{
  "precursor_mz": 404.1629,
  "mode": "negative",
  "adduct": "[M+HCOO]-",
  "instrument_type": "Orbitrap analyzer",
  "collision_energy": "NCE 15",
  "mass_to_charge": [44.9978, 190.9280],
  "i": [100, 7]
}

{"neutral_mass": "359.1645", "candidate_formulas": "C19H22FN3O3 (+0.5 ppm), C16H27Cl2N5 (+1.0 ppm), C12H22FN9OS (-1.4 ppm), C14H26ClN7S (-3.3 ppm); 33 CHNOPSFCl formulas within 5 ppm", "formula": "C19H22FN3O3", "rdbe": "10", "class": "Organoheterocyclic compounds > Quinolines and derivatives > Quinoline carboxylic acids", "groups": "carboxylic acid, tertiary amine, aniline nitrogen, benzene ring, pyridine, piperazine, aryl fluoride", "smiles": "CCN1CCN(c2cc3c(cc2F)c(=O)c(C(=O)O)cn3C2CC2)CC1", "name": "Enrofloxacin"}
